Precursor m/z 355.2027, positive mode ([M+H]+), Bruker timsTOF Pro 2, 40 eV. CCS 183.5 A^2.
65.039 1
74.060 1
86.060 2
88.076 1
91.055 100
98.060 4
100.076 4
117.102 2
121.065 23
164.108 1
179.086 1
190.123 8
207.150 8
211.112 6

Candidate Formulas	C21H26N2O3 (+3.1 ppm), C21H26F4 (-4.6 ppm), C17H32ClFO4 (-5.3 ppm), C15H31ClN2O5 (+9.2 ppm), C15H31FN2O4S (-9.7 ppm); 44 CHNOPSFCl formulas within 10 ppm
Formula	C21H26N2O3
Fragments	207.150 C12H19N2O+; 190.123 C12H16NO+; 121.065 C8H9O+; 100.076 C5H10NO+; 98.060 C5H8NO+; 91.055 C7H7+
Rdbe	10
Smiles	c1ccccc1CN1CCOC(CNC(=O)Cc2ccc(OC)cc2)C1
